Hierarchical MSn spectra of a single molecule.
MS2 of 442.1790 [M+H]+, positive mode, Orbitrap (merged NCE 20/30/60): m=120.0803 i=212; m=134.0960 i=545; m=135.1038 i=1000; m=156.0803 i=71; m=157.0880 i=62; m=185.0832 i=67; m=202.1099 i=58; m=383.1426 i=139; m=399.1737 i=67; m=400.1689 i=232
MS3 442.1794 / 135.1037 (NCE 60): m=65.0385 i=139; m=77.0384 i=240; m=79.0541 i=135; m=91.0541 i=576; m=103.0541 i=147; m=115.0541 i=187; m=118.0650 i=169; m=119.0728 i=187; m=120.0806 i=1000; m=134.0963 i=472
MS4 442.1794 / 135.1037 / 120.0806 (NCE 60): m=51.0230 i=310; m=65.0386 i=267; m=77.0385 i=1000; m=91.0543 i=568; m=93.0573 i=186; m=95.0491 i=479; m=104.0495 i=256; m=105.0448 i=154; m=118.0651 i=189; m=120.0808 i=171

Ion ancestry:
C23H28N3O4S+, minus C14H15N2O4S gives C9H13N+, minus CH3 gives C8H10N+
Formula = C23H27N3O4S
Name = N-(3-ETHYL-4-{4-METHYL-3-[(2,4,6-TRIMETHYLPHENYL)SULFAMOYL]PHENYL}-1,2-OXAZOL-5-YL)ACETAMIDE
Smiles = c1cc(C)c(S(=O)(=O)Nc2c(C)cc(C)cc2C)cc1-c1c(CC)noc1NC(C)=O
